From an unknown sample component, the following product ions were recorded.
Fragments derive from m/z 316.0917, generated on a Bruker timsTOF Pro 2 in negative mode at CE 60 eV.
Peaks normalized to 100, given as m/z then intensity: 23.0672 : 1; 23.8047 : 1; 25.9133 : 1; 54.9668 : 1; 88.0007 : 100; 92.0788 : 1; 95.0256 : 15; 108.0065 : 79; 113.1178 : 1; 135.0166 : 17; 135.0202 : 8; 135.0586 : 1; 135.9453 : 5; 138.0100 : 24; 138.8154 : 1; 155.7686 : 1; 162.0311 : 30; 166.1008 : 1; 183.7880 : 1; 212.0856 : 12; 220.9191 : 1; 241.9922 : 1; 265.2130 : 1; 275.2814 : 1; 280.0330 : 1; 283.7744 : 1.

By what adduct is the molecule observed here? [M-H]-. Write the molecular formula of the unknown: C13H14F3N3O3. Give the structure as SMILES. O=C(NC1CC2CC(C(=O)O)CC21)c1[nH]ncc1C(F)(F)F.
